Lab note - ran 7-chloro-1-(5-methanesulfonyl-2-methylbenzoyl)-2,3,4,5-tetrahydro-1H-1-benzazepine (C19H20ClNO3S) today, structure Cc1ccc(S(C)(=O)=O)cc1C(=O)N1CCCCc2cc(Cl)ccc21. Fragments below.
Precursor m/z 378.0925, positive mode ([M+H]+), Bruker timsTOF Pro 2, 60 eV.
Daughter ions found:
{77.0396, 15}|{89.0392, 6}|{90.0468, 14}|{107.0497, 100}|{121.0654, 7}|{166.0059, 24}|
{169.0324, 33}|{197.0284, 31}
